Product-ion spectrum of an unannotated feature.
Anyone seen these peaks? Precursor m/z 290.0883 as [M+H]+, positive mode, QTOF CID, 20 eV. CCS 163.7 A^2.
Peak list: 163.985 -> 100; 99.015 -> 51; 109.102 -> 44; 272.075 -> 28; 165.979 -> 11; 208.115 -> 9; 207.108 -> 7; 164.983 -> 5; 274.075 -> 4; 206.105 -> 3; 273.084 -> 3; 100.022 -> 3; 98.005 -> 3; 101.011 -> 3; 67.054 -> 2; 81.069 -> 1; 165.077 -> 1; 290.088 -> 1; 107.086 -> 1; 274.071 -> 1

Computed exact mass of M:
289.0806
What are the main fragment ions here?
273.084 C12H19NO2S2+, 165.979 C7H4NS2+, 163.985 C4H6NO2S2+, 109.102 C8H13+, 99.015 C4H5NS+
Anyone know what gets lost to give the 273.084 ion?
HO
Which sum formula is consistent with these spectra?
C12H19NO3S2
Which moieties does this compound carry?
alcohol, thiazole
Structure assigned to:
4-methyl-1-{[(1,3-thiazol-2-yl)methanesulfonyl]methyl}cyclohexan-1-ol
SMILES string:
CC1CCC(O)(CS(=O)(=O)Cc2nccs2)CC1
